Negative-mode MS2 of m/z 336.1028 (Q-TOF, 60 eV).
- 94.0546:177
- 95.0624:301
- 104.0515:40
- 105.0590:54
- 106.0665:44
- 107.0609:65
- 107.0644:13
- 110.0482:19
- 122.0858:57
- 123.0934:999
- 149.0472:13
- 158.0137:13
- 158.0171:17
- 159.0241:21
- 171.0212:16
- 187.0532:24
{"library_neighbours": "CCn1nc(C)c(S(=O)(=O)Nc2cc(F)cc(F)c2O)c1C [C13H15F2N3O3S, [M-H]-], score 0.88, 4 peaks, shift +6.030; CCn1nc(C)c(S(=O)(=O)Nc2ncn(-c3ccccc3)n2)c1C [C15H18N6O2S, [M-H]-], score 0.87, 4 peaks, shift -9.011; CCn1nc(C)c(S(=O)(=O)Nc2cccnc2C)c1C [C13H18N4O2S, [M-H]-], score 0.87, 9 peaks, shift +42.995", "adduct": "[M-H]-", "candidate_formulas": "C15H19N3O4S (+1.3 ppm), C16H15N7S (-2.6 ppm), C15H19F4NOS (-6.7 ppm), C12H21Cl2N5O2 (+8.4 ppm); 67 CHNOPSFCl formulas within 10 ppm", "formula": "C15H19N3O4S", "smiles": "CCn1nc(C)c(S(=O)(=O)Nc2ccc(C(=O)O)cc2C)c1C"}
